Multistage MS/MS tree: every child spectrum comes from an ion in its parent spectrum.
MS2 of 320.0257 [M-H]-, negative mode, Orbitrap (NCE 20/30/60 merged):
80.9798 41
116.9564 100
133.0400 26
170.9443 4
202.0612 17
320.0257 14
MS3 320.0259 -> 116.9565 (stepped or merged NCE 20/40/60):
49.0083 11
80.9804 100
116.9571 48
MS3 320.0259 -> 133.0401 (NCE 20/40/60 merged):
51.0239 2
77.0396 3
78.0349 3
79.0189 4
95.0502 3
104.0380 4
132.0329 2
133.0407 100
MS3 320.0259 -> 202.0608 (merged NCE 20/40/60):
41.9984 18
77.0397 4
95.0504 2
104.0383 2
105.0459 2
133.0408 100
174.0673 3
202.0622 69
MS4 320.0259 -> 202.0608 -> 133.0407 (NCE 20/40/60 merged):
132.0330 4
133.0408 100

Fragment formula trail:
C14H11ClN3O2S- -(C10H9N3O2)-> C4H2ClS-
C14H11ClN3O2S- -(C7H6ClNOS)-> C7H5N2O-
C14H11ClN3O2S- -(C4H3ClS)-> C10H8N3O2- -(C3H3NO)-> C7H5N2O-
1. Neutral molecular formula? C14H12ClN3O2S
2. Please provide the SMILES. c1cc(C(=O)NCCn2cc(-c3ccoc3)cn2)sc1Cl
